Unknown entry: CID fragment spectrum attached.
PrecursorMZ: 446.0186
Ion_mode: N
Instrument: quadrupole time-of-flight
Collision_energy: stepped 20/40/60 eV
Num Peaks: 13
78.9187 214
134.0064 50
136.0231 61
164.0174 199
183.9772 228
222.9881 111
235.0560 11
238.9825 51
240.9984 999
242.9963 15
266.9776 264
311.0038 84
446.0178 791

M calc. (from [M-H]-): 446.0186 + 1.0073 = 447.0259 Da
Elemental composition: C19H18BrN3O3S, +1.5 ppm, RDBE 12.
Interpreting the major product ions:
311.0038 C12H12BrN2O3-, loss of C7H5NS
266.9776 C10H8BrN2O2-, loss of C9H9NOS
240.9984 C9H10BrN2O-, loss of C10H7NO2S
238.9825 C9H8BrN2O-, loss of C10H9NO2S
222.9881 C9H8BrN2-, loss of C10H9NO3S
183.9772 C7H7BrN-, loss of C12H10N2O3S
164.0174 C8H6NOS-, loss of C11H11BrN2O2
136.0231 C7H6NS-, loss of C12H11BrN2O3
78.9187 Br-, loss of C19H17N3O3S; bromide
Candidate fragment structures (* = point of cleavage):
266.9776 *C(=O)NCC(=O)Nc1ccc(Br)cc1C
240.9984 *NCC(=O)Nc1ccc(Br)cc1C
238.9825 *NCC(=O)Nc1ccc(Br)cc1C
183.9772 *Nc1ccc(Br)cc1C
In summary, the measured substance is Cc1cc(Br)ccc1NC(=O)CNC(=O)CN1C(=O)CSc2ccccc21, of composition C19H18BrN3O3S.
